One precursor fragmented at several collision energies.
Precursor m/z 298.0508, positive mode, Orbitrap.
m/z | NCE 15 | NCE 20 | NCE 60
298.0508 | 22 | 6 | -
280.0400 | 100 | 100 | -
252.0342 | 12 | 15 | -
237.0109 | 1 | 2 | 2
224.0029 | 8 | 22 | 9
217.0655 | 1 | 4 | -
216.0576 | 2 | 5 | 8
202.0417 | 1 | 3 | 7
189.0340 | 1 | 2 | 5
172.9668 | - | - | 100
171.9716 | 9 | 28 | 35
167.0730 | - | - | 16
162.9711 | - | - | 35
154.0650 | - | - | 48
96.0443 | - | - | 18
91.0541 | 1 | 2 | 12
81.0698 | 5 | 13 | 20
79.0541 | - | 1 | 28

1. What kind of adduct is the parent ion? [M+H]+
2. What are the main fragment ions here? 280.0400 C13H12Cl2N3+
3. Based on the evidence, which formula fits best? C13H13Cl2N3O
4. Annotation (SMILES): OC1(Cc2cn(-c3ccc(Cl)c(Cl)c3)nn2)CCC1
